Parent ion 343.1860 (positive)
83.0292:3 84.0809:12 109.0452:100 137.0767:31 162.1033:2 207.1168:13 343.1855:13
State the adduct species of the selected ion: [M+H]+
Calculate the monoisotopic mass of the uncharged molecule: 342.1777
Provide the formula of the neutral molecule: C17H27FN2O2S
Calculated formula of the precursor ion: C17H28FN2O2S+
Which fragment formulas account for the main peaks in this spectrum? 137.0767 C9H10F+, 109.0452 C7H6F+, 84.0809 C5H10N+
Are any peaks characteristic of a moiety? 109.0452 = fluorobenzyl, 84.0809 = tetrahydropyridinium (piperidine type)
Any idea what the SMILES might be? CCC(c1ccc(F)cc1)N1CCC(N(C)S(=O)(=O)CC)CC1
MS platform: Bruker timsTOF Pro 2
CE: 20/40/60 eV combined
Collision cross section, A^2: 176.6
